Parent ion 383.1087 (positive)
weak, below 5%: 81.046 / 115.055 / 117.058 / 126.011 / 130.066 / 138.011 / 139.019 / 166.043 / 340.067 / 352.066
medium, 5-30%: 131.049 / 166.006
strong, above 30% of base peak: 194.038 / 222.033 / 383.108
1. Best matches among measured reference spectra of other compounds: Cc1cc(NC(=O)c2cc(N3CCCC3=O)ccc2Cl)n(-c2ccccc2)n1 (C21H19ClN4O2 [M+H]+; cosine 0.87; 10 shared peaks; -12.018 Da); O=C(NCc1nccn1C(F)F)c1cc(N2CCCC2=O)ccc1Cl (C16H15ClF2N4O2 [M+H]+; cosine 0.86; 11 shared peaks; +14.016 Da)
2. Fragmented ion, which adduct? [M+H]+
3. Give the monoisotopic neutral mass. 382.1008
4. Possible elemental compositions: C17H17ClF2N4O2 (+1.6 ppm), C13H19FN2O10 (-2.5 ppm), C11H20Cl2N8O3 (-5.5 ppm), C18H10N10O (-6.5 ppm), C11H20FN6O4PS (+6.8 ppm); 164 CHNOPSFCl formulas within 10 ppm
5. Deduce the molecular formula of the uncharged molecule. C17H17ClF2N4O2
6. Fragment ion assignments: 222.033 C11H9ClNO2+
7. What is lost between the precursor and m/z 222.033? C6H9F2N3
8. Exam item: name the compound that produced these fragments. 2-chloro-N-{[1-(difluoromethyl)-1H-imidazol-2-yl]methyl}-N-methyl-5-(2-oxopyrrolidin-1-yl)benzamide
9. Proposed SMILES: C1CCC(=O)N1c1ccc(Cl)c(C(=O)N(C)Cc2nccn2C(F)F)c1
10. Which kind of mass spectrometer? Bruker timsTOF Pro 2
11. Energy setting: 20/40/60 eV combined
12. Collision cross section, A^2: 176.2
